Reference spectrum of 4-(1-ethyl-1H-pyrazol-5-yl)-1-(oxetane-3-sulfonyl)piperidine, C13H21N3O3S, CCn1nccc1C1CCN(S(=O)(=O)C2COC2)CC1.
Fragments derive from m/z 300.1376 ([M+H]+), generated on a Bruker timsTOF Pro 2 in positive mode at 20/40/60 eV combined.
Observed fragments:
+++ (> 30 %): 300.1394 [C13H22N3O3S+]
++ (5–30 %): 123.0923 [C7H11N2+], 137.1077 [C8H13N2+], 109.0766 [C6H9N2+], 95.0611 [C5H7N2+], 121.0765 [C7H9N2+], 270.1277 [C12H20N3O2S+], 178.1345 [C10H16N3+]
+ (≤ 5 %): 135.0923 [C8H11N2+], 81.0454 [C4H5N2+], 151.1236 [C9H15N2+], 242.0962 [C10H16N3O2S+], 236.1765, 150.1038 [C8H12N3+], 84.0818 [C5H10N+], 97.0768 [C5H9N2+]
Ion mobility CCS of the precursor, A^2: 172.6
